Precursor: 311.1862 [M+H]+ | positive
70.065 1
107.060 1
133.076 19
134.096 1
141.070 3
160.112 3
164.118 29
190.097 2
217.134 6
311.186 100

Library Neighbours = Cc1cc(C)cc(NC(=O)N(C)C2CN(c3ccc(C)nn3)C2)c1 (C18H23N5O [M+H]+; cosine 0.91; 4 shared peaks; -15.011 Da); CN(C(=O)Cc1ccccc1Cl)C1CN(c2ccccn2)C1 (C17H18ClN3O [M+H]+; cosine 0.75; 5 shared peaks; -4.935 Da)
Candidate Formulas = C10H26N6O3S (+0.7 ppm), C18H22N4O (-1.4 ppm), C15H28F2O2S (+3.6 ppm); 11 CHNOPSFCl formulas within 5 ppm
Formula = C18H22N4O
Smiles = Cc1ccc(NC(=O)N(C)C2CN(c3ccccn3)C2)cc1C
Instrument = Orbitrap ID-X
Collision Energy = 20% (normalized)
